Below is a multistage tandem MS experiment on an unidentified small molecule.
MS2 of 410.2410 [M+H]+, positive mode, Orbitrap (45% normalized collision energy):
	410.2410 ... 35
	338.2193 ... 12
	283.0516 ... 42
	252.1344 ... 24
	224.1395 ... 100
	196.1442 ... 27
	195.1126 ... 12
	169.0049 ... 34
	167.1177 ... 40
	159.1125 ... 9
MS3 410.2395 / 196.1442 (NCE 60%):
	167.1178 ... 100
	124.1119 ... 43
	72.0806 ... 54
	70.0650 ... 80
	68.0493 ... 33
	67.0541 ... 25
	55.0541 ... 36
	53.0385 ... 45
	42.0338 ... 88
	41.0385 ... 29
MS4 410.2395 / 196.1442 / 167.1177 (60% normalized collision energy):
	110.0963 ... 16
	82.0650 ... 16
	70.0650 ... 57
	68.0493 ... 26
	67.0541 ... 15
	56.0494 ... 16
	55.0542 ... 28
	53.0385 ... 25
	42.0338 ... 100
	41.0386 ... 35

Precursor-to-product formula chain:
C19H32N5O5+, minus C9H14N2O4 gives C10H18N3O+, minus CH3N gives C9H15N2O+
Formula: C19H31N5O5
Smiles: C(C)CN1CCC2(CC1)NC(=O)N(CC(=O)N1CCN(C(=O)OCC)CC1)C2=O
